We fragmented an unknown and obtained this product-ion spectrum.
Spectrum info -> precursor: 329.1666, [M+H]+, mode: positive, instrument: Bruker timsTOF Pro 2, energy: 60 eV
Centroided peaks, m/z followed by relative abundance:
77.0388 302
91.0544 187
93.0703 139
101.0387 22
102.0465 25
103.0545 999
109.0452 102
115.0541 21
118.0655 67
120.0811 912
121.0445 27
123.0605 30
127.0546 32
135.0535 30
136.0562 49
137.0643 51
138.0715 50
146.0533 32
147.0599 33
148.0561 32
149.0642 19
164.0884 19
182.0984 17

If [M+H]+ is correct, the neutral compound is 329.1666 - 1.0073 = 328.1593 Da.
Mass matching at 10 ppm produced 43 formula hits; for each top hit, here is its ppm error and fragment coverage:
C12H21FN8S -0.2 ppm, 99%
C19H21FN2O2 +1.9 ppm, 99%
C12H18F2N8O +6.6 ppm, 100%
C14H19F3N6 -9.2 ppm, 99%
C17H20F4N2 +9.3 ppm, 99%
Fragment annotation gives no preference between C19H21FN2O2 and C12H18F2N8O; C19H21FN2O2 is the formula (+1.9 ppm, RDBE 10).
Going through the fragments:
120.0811 C8H10N+, loss of C11H12FNO2; phenylalanine immonium
118.0655 C8H8N+, loss of C11H14FNO2
109.0452 C7H6F+, loss of C12H16N2O2; fluorobenzyl
103.0545 C8H7+, loss of C11H15FN2O2
93.0703 C7H9+, loss of C12H13FN2O2
91.0544 C7H7+, loss of C12H15FN2O2; benzyl/tropylium
77.0388 C6H5+, loss of C13H17FN2O2; phenyl
Explained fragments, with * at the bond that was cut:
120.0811 *C(N)Cc1ccccc1
118.0655 *C(N)Cc1ccccc1
109.0452 *C(*)c1cccc(F)c1
103.0545 *C(*)Cc1ccccc1
Answer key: (2S)-2-amino-1-[2-(3-fluorophenyl)morpholin-4-yl]-3-phenylpropan-1-one (C19H21FN2O2); SMILES C1(c2cccc(F)c2)CN(C(=O)C(N)Cc2ccccc2)CCO1
